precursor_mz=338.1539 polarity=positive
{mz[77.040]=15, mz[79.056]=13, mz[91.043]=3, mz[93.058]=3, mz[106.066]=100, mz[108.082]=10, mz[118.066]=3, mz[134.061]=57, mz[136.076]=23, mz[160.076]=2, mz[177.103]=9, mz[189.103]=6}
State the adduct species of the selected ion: [M+H]+. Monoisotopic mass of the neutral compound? 337.1460. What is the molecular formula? C16H23N3O3S. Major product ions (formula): 189.103 C11H13N2O+; 177.103 C10H13N2O+; 136.076 C8H10NO+; 134.061 C8H8NO+; 108.082 C7H10N+; 106.066 C7H8N+; 79.056 C6H7+; 77.040 C6H5+. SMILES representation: Cc1ccc(C(=O)N2CCN(C3CCS(=O)(=O)C3)CC2)c(C)n1. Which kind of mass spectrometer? Bruker timsTOF Pro 2. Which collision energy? 60 eV. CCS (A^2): 181.1.
